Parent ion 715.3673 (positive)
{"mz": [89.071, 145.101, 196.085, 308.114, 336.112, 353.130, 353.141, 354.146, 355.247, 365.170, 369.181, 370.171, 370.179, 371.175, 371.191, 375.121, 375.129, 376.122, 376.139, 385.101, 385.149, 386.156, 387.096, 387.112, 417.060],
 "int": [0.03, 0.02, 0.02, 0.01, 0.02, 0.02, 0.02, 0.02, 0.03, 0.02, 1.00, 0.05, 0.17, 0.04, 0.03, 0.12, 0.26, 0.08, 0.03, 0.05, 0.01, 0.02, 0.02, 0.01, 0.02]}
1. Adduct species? [2M+Na]+
2. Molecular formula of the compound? C19H26N2O4
3. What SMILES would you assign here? CCN(CC(=O)NC(C)(C)C)C(=O)c1oc2ccccc2c1COC
4. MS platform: Bruker timsTOF Pro 2
5. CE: 40 eV
6. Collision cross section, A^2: 267.0
